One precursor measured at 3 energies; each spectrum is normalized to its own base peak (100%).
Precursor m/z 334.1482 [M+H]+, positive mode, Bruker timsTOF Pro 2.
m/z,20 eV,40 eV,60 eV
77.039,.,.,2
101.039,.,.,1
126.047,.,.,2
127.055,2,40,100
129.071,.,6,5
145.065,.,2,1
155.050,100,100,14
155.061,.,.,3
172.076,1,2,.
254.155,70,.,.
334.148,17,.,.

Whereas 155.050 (C11H7O+) is the most intense fragment under gentle conditions, 127.055 (C10H7+) prevails under harsh ones.
Fragments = 254.155 C17H20NO+; 155.050 C11H7O+; 127.055 C10H7+
Formula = C18H23NO3S
Smiles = CCC(CC)(CNC(=O)c1ccc2ccccc2c1)S(C)(=O)=O
